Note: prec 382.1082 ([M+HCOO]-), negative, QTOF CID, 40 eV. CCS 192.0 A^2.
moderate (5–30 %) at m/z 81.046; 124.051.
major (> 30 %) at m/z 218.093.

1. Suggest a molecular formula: C15H19N3O4S
2. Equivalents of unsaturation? 8
3. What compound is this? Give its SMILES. Cc1c(C(=O)NCCc2ccco2)cnn1C1CCS(=O)(=O)C1
